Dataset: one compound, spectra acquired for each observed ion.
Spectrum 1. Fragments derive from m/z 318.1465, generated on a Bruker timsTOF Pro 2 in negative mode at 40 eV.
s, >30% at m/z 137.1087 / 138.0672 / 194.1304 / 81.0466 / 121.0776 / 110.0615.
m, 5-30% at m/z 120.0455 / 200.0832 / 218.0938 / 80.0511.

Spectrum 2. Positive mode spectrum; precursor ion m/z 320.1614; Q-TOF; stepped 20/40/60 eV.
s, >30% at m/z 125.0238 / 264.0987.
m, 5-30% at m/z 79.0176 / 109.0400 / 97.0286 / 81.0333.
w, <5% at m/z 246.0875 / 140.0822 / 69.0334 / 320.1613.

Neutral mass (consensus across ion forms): 319.1538 from 318.1465 as [M-H]-, 319.1541 from 320.1614 as [M+H]+
{"formula": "C16H21N3O4", "fragments": "from the [M-H]- precursor, 194.1304 C10H16N3O-, 138.0672 C6H8N3O-, 137.1087 C8H13N2-, 121.0776 C7H9N2-, 81.0466 C4H5N2-", "smiles": "Cc1cc(C(=O)N(C)Cc2ccc(C(=O)O)o2)nn1C(C)(C)C"}
